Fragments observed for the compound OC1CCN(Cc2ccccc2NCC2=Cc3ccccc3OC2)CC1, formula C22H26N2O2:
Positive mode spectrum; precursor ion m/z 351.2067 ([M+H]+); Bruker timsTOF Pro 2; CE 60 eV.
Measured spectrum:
91.0548;71 C7H7+ / 115.0548;84 C9H7+ / 117.0705;62 C9H9+ / 118.0666;29 C8H8N+ / 127.0549;20 C10H7+ / 143.0735;22 C10H9N+ / 144.0813;53 C10H10N+ / 145.0655;100 C10H9O+.
CCS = 181.0
